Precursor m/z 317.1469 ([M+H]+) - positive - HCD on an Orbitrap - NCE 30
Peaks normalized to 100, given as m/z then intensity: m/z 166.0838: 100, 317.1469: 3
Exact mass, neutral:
316.1399
Composition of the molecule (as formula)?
C15H19F3N2O2
Looking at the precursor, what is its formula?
C15H20F3N2O2+
Major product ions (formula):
166.0838 C7H11F3N+
Compound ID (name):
N-(2-methoxyphenyl)-2-[4-(trifluoromethyl)piperidin-1-yl]acetamide
Proposed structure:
COc1ccccc1NC(=O)CN1CCC(C(F)(F)F)CC1
